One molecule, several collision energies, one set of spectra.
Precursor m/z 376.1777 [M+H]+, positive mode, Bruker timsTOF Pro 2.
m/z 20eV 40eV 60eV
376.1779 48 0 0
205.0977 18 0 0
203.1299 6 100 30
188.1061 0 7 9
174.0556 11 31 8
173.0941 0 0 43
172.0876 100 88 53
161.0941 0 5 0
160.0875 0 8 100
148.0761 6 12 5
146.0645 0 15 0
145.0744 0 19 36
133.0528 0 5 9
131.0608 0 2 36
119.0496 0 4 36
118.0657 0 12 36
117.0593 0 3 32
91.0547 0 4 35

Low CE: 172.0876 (C10H10N3+) most intense. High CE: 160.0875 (C9H10N3+) most intense.
{"formula": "C21H21N5O2", "smiles": "COc1ccc2cc(C(=O)N(C)C(C)c3ccc(-n4cncn4)cc3)[nH]c2c1"}
